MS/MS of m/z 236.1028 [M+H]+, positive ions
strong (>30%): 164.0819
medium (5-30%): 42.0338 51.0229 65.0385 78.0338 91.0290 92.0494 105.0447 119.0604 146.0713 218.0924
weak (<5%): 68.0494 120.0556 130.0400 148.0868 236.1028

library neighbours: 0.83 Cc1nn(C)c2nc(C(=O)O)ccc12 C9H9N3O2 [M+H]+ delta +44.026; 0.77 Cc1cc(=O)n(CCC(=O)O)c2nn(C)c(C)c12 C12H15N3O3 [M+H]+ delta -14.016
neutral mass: 235.0957
formula: C11H13N3O3
rdbe: 7
smiles: C(=O)(O)CCn1c(=O)cc(C)c2cn(C)nc21
instrument: Orbitrap ID-X, MSn scans merged into one pseudo-MS2
collision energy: NCE 20/30/40/60 merged
